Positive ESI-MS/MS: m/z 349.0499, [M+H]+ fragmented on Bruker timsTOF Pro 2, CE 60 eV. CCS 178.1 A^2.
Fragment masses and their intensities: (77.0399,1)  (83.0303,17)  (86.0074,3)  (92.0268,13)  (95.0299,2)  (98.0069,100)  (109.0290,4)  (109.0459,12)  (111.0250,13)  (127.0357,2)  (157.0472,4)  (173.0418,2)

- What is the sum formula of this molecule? C13H14F2N2O3S2
- Write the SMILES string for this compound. CN(Cc1nccs1)S(=O)(=O)c1ccc(OCC(F)F)cc1
- Annotated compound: 4-(2,2-difluoroethoxy)-N-methyl-N-[(1,3-thiazol-2-yl)methyl]benzene-1-sulfonamide
